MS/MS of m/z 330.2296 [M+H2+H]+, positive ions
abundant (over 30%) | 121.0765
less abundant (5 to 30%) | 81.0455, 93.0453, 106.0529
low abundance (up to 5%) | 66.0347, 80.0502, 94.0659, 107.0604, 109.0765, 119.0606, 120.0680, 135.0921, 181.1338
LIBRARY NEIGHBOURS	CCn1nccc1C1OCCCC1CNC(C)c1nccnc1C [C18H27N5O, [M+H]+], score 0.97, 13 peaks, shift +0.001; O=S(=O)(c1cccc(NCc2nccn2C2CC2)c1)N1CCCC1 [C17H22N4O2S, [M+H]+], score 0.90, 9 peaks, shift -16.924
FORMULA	C18H25N5O
GROUPS	aniline nitrogen, urea, benzene ring, pyrrolidine, imidazole
SMILES	Cc1nccn1CCCNC(=O)NC1CCN(c2ccccc2)C1
INSTRUMENT	Bruker timsTOF Pro 2
COLLISION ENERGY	60 eV
CCS	178.5
